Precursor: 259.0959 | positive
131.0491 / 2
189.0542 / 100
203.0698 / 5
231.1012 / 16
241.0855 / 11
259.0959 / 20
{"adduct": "[M+H]+", "formula": "C15H14O4", "np_class": "Shikimates and Phenylpropanoids > Coumarins > Simple coumarins", "name": "Murrayone", "smiles": "C=C(C)C(=O)Cc1c(OC)ccc2ccc(=O)oc12", "main_genus": "Murraya", "instrument": "Orbitrap ID-X", "collision_energy": "20% (normalized)"}
